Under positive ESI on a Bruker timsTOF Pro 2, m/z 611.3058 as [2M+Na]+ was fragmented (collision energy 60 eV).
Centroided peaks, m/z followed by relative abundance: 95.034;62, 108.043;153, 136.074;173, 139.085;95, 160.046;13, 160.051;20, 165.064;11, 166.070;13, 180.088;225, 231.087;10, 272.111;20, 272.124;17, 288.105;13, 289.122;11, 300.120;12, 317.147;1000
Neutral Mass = 294.1580
Formula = C15H22N2O4
Fragments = 317.147 C15H22N2NaO4+, 136.074 C6H11NNaO+, 108.043 C4H7NNaO+
Smiles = CCOc1ccccc1OCC(=O)NCC(C)(C)C(N)=O
